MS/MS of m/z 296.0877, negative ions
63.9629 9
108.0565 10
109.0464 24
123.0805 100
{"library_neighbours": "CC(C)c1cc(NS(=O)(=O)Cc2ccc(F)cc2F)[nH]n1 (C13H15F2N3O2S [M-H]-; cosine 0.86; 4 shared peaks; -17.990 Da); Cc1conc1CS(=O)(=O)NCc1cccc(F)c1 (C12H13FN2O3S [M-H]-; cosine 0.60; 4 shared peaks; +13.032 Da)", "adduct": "[M-H]-", "formula": "C13H16FN3O2S", "smiles": "CC(C)c1cc(NS(=O)(=O)Cc2cccc(F)c2)[nH]n1", "instrument": "Bruker timsTOF Pro 2", "collision_energy": "40 eV", "ccs": "165.8"}
